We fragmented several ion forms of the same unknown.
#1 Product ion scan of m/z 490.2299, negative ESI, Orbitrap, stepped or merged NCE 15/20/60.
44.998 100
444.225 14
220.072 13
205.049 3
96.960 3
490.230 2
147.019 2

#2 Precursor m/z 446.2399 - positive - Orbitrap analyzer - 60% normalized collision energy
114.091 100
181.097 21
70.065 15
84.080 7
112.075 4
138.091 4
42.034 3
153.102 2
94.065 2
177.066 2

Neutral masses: 445.2317 from 490.2299 as [M+HCOO]-, 445.2326 from 446.2399 as [M+H]+.
formula	C22H31N5O5
fragments	from the [M+H]+ precursor, 181.097 C9H13N2O2+, 114.091 C6H12NO+, 112.075 C6H10NO+, 84.080 C5H10N+, 70.065 C4H8N+
smiles	COc1ccc(-c2noc(N3CCC(C(=O)NCCN4CCOCC4)CC3)n2)cc1OC
name	1-[3-(3,4-DIMETHOXYPHENYL)-1,2,4-OXADIAZOL-5-YL]-N-[2-(MORPHOLIN-4-YL)ETHYL]PIPERIDINE-4-CARBOXAMIDE
